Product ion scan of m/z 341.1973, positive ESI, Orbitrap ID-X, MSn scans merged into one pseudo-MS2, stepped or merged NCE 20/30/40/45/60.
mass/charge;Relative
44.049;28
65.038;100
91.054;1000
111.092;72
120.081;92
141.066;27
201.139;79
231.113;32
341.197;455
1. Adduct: [M+H]+
2. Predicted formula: C19H24N4O2
3. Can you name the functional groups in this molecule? tertiary amine, benzene ring, pyrrolidine, pyrimidine
4. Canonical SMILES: Cn1c(N2CC3CN(Cc4ccccc4)CC3C2)cc(=O)n(C)c1=O
